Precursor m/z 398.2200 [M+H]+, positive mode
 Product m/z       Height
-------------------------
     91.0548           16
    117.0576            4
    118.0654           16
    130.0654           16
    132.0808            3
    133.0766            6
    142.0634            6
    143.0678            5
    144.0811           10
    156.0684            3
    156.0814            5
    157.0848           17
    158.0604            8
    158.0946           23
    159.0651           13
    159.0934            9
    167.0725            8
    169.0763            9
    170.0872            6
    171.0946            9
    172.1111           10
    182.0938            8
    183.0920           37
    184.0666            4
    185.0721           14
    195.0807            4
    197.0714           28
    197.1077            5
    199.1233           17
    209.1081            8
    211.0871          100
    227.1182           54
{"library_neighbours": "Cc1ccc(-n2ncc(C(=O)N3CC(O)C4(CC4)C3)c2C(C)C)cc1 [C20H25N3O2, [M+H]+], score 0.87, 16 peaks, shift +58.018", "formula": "C21H27N5O3", "fragments": "227.1182 C14H15N2O+; 211.0871 C13H11N2O+; 199.1233 C13H15N2+; 197.0714 C12H9N2O+; 185.0721 C11H9N2O+; 183.0920 C12H11N2+; 169.0763 C11H9N2+; 91.0548 C7H7+", "smiles": "COCCc1noc(CN(C)C(=O)c2cnn(-c3ccc(C)cc3)c2C(C)C)n1", "instrument": "Bruker timsTOF Pro 2", "collision_energy": "60 eV", "ccs": "189.6"}
